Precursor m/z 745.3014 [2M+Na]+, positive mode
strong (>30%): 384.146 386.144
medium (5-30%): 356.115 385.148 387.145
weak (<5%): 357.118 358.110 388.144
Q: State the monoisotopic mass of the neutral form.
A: 361.1557
Q: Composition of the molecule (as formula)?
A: C19H24ClN3O2
Q: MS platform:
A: Bruker timsTOF Pro 2
Q: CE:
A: 60 eV
Q: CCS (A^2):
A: 268.2
